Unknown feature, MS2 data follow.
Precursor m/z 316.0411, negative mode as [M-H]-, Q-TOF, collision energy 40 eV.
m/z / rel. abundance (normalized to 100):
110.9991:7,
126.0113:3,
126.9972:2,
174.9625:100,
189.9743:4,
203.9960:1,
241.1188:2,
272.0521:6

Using [M-H]-, the arithmetic 316.0411 + 1.0073 gives 317.0484 Da for M.
Got 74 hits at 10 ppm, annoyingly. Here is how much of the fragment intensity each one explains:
C11H12FN3O5S +0.7 ppm, 99%
C12H16NO5PS -1.0 ppm, 99%
C8H17Cl2N5O2S +1.2 ppm, 99%
C9H14F3N3O2S2 +1.3 ppm, 99%
C13H16ClNO4S -1.5 ppm, 99%
Candidates C13H16ClNO4S and C11H12FN3O5S share identical fragment coverage; final call C13H16ClNO4S (-1.5 ppm, RDBE 6).
Subformula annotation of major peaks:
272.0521 C12H15ClNO2S-, loss of carbon dioxide (CO2)
189.9743 C6H5ClNO2S-, loss of C7H10O2
174.9625 C6H4ClO2S-, loss of C7H11NO2
110.9991 C6H4Cl-, loss of C7H11NO4S
Cleavage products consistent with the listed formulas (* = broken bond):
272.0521 *C1CCN(S(=O)(=O)c2cccc(Cl)c2)C1CC
189.9743 *N(*)S(=O)(=O)c1cccc(Cl)c1
174.9625 *S(=O)(=O)c1cccc(Cl)c1
110.9991 *c1cccc(Cl)c1
Identified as CCC1C(C(=O)O)CCN1S(=O)(=O)c1cccc(Cl)c1 (molecular formula C13H16ClNO4S).
